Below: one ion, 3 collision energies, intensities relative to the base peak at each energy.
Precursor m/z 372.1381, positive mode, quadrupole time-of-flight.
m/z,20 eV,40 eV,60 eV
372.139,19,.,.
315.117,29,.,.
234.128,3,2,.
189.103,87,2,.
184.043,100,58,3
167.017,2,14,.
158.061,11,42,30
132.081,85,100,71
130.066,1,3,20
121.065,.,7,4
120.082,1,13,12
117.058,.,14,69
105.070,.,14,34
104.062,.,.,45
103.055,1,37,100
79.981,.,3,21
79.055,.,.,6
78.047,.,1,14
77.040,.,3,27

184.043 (C8H10NO2S+) is most intense at low collision energy but is overtaken by 103.055 (C8H7+) at high collision energy.
- Ion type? [M+H]+
- Formula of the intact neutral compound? C19H21N3O3S
- Which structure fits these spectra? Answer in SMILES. Cc1ccc2cc(C(=O)N(C)C(C)c3cccc(S(N)(=O)=O)c3)[nH]c2c1
- Annotated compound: N,6-dimethyl-N-[1-(3-sulfamoylphenyl)ethyl]-1H-indole-2-carboxamide
